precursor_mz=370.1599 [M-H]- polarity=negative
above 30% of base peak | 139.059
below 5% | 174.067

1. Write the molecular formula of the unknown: C20H25N3O2S
2. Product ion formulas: 139.059 C8H11S-
3. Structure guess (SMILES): CC(C)(C)c1ccc(C(=O)NC2CCN(C(=O)c3ccncc3)CC2)s1
4. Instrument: Bruker timsTOF Pro 2
5. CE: 40 eV
6. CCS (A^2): 203.4
